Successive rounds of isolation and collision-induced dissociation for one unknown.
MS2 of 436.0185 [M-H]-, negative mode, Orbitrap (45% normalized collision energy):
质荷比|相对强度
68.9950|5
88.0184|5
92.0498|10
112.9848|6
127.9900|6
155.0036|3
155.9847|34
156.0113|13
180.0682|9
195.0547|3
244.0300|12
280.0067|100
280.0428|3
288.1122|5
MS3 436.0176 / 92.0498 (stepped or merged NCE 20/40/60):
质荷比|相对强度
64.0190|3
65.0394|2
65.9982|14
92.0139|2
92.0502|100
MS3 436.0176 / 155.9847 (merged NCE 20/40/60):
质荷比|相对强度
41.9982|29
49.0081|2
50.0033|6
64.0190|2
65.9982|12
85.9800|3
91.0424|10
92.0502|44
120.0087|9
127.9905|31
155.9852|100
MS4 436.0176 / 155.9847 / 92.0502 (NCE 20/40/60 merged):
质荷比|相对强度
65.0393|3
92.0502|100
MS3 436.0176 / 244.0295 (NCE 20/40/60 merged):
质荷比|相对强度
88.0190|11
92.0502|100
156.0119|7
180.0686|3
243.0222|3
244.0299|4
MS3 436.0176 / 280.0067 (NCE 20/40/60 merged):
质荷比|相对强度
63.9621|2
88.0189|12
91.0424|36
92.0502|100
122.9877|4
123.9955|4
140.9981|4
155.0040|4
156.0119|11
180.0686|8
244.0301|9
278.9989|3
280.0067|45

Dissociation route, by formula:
C18H15ClN3O4S2-, minus C12H9ClN2O4S2 gives C6H6N-
Question: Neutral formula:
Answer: C18H16ClN3O4S2
Question: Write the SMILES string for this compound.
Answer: Nc1cc(Cl)c(S(=O)(=O)Nc2ccccc2)cc1S(=O)(=O)Nc1ccccc1
